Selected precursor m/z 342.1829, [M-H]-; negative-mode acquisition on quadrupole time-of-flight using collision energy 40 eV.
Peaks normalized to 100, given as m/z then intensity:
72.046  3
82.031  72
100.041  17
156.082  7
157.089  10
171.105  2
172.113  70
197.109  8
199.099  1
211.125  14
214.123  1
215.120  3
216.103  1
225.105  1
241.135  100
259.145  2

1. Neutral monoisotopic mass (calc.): 343.1896
2. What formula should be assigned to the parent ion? C19H24N3O3-
3. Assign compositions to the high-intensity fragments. 241.135 C15H17N2O-; 211.125 C14H15N2-; 172.113 C12H14N-; 100.041 C4H6NO2-; 82.031 C4H4NO-
4. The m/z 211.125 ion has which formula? C14H15N2-
5. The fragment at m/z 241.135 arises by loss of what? C4H7NO2
6. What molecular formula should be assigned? C19H25N3O3
7. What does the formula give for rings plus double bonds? 9
8. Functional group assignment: amide; benzene ring; indole; morpholine
9. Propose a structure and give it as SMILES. CC(C)(C)c1ccc2[nH]c(C(=O)N3CCOCC3CC(N)=O)cc2c1
10. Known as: 2-[4-(5-tert-butyl-1H-indole-2-carbonyl)morpholin-3-yl]acetamide
